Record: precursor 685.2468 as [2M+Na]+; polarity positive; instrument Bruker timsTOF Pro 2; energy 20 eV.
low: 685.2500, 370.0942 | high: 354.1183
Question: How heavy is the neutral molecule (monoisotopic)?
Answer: 331.1281
Question: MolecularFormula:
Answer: C15H17N5O4
